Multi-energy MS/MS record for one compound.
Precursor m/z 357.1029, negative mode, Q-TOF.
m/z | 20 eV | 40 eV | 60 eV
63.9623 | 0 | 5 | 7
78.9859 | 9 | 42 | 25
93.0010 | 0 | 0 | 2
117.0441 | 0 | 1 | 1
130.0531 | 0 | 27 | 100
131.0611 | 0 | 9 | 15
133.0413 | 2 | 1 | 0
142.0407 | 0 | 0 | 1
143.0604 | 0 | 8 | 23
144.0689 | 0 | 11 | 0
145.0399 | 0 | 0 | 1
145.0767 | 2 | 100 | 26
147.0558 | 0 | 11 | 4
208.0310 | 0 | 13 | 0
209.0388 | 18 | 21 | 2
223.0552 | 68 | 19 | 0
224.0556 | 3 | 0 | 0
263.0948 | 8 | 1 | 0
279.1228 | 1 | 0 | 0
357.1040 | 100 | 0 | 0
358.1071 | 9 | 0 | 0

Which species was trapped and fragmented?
[M-H]-
Provide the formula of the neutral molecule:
C17H18N4O3S
SMILES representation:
CS(=O)(=O)Cc1nc2ccccc2n1CC(=O)NCc1ccccn1
